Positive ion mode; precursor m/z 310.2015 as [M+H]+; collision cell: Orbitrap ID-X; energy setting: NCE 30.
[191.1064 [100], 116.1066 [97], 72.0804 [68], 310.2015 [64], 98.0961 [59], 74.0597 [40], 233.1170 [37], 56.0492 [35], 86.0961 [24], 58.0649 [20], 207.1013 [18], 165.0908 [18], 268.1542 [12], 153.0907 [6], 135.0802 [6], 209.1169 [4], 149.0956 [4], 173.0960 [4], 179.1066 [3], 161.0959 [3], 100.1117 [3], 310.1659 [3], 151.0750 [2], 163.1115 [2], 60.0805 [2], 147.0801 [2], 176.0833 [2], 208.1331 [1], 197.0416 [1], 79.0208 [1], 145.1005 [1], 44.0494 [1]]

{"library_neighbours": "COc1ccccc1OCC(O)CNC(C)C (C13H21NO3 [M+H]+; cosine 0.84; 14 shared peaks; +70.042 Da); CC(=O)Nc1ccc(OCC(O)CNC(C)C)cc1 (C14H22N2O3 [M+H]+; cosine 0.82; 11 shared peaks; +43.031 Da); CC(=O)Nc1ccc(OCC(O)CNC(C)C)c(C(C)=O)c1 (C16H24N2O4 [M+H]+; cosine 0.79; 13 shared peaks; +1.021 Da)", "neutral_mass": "309.1940", "candidate_formulas": "C17H27NO4 (+0.7 ppm), C14H28FNO5 (-3.0 ppm), C12H28ClN5O2 (+3.5 ppm), C18H23N5 (-3.6 ppm); 7 CHNOPSFCl formulas within 5 ppm", "formula": "C17H27NO4", "fragments": "233.1170 C14H17O3+, 191.1064 C12H15O2+, 116.1066 C6H14NO+, 98.0961 C6H12N+, 86.0961 C5H12N+, 74.0597 C3H8NO+, 72.0804 C4H10N+, 56.0492 C3H6N+", "smiles": "Cc1c(OCC(O)CNC(C)C)cc(C)c(OC(C)=O)c1C", "name": "Metipranolol"}
